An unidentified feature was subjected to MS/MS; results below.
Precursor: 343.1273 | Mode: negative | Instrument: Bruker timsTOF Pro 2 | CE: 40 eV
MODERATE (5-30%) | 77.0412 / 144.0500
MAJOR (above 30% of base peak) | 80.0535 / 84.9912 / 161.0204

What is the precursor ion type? [M-H]-. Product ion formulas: 84.9912 CF3O-. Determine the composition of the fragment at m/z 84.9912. CF3O-. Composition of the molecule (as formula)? C16H19F3N2O3. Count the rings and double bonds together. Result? 7. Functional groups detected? alcohol; urea; benzene ring; trifluoromethyl. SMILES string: C(F)(F)(F)Oc1ccc(C(C)NC(=O)NC2C=CC(CO)C2)cc1.
